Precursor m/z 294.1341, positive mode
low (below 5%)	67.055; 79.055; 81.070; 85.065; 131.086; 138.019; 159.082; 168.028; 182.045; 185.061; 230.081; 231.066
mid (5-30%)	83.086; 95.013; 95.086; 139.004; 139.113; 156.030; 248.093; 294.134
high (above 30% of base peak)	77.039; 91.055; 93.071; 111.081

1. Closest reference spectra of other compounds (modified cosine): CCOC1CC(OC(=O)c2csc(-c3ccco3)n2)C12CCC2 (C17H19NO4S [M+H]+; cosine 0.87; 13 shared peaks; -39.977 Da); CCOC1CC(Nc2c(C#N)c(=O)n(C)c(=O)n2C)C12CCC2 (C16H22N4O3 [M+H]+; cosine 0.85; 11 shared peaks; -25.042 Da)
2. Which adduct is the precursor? [M+H]+
3. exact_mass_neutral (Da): 293.1263
4. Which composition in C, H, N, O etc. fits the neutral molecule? C15H19NO5
5. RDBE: 7
6. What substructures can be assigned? carboxylic acid, amide, furan
7. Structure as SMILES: CCOC1CC(NC(=O)c2ccc(C(=O)O)o2)C12CCC2
8. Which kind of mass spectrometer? Bruker timsTOF Pro 2
9. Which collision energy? stepped 20/40/60 eV
10. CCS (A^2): 173.9
